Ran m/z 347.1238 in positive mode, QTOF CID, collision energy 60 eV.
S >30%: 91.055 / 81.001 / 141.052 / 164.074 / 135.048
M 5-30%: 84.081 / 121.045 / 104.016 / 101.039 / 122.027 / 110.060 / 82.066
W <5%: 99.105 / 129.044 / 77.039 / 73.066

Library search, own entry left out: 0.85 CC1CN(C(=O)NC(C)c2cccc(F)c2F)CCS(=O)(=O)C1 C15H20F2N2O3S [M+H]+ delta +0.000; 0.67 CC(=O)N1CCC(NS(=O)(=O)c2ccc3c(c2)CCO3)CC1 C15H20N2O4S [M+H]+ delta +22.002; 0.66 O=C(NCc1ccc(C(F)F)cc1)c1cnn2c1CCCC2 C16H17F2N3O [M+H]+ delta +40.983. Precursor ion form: [M+H]+. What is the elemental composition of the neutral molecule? C15H20F2N2O3S. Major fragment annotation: 164.074 C6H14NO2S+; 141.052 C8H7F2+; 135.048 C5H11O2S+; 84.081 C5H10N+; 81.001 CH5O2S+. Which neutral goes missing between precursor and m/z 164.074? C9H7F2NO. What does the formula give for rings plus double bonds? 6. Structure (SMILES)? CC1CN(C(=O)NCc2ccc(C(F)F)cc2)CCS(=O)(=O)C1. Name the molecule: N-{[4-(difluoromethyl)phenyl]methyl}-6-methyl-1,1-dioxo-1lambda6,4-thiazepane-4-carboxamide.
